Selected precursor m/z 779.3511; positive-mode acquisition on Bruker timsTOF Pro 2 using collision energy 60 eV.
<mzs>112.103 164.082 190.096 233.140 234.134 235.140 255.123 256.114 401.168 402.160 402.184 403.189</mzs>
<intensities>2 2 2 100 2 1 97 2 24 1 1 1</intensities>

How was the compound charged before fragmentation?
[2M+Na]+
State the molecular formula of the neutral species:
C20H22N6O2
Parent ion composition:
C40H44N12NaO4+
Any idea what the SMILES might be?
Cc1cnc(C(=O)N2CCN(C(C)c3nc(-c4ccccc4)no3)CC2)cn1
Compound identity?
2-methyl-5-{4-[1-(3-phenyl-1,2,4-oxadiazol-5-yl)ethyl]piperazine-1-carbonyl}pyrazine
